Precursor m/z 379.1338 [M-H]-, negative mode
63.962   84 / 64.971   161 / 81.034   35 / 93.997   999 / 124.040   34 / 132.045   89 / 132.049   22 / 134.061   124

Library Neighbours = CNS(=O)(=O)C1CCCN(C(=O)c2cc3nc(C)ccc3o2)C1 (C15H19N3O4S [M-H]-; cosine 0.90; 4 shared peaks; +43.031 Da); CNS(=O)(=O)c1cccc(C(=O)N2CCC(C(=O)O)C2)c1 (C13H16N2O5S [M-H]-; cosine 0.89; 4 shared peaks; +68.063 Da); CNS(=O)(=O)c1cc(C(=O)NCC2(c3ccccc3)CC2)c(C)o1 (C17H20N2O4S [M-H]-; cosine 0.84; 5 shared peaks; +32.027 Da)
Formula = C18H24N2O5S
Fragments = 134.061 C8H8NO-, 132.045 C8H6NO-, 93.997 CH4NO2S-, 64.971 HO2S-, 63.962 O2S-
Smiles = Cc1oc(S(=O)(=O)NC)cc1C(=O)NCc1ccc(OCCC)cc1C
Instrument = Bruker timsTOF Pro 2
Collision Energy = 40 eV
Ccs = 209.6
